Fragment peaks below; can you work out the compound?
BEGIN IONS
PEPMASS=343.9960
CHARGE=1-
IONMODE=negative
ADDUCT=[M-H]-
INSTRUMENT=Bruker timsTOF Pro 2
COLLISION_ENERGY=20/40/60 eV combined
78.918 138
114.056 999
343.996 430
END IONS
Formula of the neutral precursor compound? C13H16BrNO3S. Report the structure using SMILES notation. O=C(O)C1CCCN1C(=O)CCCc1ccc(Br)s1.
